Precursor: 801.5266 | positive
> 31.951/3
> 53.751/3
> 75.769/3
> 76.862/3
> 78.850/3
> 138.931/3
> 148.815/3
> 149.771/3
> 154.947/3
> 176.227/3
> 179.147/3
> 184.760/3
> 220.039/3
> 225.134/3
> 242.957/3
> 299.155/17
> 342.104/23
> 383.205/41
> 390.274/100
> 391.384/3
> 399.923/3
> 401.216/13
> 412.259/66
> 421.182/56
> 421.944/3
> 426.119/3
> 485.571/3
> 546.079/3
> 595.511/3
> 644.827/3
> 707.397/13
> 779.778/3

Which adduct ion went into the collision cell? [2M+Na]+
MONOISOTOPIC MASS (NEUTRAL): 389.2678
Which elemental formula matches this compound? C22H35N3O3
double_bond_equivalents: 7
SMILES: O=C(NCCC(=O)N1CCC2(CCCOC2)C1)NC12CC3CC(CC(C3)C1)C2
Instrument: Bruker timsTOF Pro 2
Which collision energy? stepped 20/40/60 eV
Collision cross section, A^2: 274.4
